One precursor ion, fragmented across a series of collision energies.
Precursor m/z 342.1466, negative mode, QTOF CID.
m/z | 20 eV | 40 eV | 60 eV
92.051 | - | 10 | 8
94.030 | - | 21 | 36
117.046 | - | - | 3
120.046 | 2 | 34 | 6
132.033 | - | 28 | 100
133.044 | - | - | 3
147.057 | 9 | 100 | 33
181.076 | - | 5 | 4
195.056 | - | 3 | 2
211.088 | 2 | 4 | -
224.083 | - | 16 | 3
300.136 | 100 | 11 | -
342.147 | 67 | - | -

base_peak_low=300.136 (C16H18N3O3-); base_peak_high=132.033 (C7H4N2O-)
ADDUCT	[M-H]-
FRAGMENTS	300.136 C16H18N3O3-, 224.083 C13H10N3O-, 147.057 C8H7N2O-, 132.033 C7H4N2O-, 120.046 C7H6NO-, 94.030 C5H4NO-, 92.051 C6H6N-
FORMULA	C18H21N3O4
SMILES	COCCn1cc(C(=O)Nc2ccccc2N(C)C(C)=O)ccc1=O
